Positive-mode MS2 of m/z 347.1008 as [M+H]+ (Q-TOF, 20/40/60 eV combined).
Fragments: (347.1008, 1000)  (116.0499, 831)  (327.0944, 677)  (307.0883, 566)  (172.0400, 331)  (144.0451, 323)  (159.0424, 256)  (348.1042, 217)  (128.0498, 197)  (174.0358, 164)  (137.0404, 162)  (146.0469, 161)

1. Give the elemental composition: C18H13F3N2O2
2. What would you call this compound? 2-oxo-N-{[3-(trifluoromethyl)phenyl]methyl}-1,2-dihydroquinoline-4-carboxamide
3. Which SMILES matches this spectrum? c1cccc2c(C(=O)NCc3cccc(C(F)(F)F)c3)cc(=O)[nH]c12
